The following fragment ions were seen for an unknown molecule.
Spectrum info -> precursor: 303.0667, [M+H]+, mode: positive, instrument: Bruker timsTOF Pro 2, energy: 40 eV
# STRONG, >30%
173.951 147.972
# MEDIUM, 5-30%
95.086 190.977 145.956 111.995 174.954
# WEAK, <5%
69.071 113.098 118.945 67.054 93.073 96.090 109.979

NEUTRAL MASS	302.0589
PRECURSOR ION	C13H17Cl2N2O2+
FRAGMENTS	190.977 C6H5Cl2N2O+, 173.951 C6H2Cl2NO+, 147.972 C5H4Cl2N+, 145.956 C5H2Cl2N+, 113.098 C7H13O+, 111.995 C5H3ClN+, 95.086 C7H11+, 69.071 C5H9+
FORMULA	C13H16Cl2N2O2
RDBE	6
GROUPS	amide, pyridine, aryl chloride
SMILES	CC1(C)CC(NC(=O)c2c(Cl)cncc2Cl)CCO1
